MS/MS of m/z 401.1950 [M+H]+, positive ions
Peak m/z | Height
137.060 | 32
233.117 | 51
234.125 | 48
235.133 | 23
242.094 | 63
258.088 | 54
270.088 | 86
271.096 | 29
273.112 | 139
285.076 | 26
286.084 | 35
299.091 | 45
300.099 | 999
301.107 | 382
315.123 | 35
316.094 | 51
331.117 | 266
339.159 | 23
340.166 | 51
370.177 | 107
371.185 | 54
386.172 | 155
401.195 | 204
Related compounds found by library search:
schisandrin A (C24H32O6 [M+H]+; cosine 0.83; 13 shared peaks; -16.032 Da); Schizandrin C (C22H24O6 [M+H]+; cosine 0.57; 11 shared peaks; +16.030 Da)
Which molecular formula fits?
C23H28O6
Looking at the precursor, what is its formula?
C23H29O6+
What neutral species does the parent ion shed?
CH3 (a methyl radical) to 386.172
Which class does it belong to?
Tannins / Hydrolyzable tannins
What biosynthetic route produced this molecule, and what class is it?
Shikimates and Phenylpropanoids / Lignans
Substructure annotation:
methoxy, benzene ring
Identify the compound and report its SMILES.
COc1cc2c(c(OC)c1OC)-c1c(cc3c(c1OC)OCO3)CC(C)C(C)C2
Taxonomic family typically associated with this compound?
Schisandraceae
Which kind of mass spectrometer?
Orbitrap ID-X
Which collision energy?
NCE 30
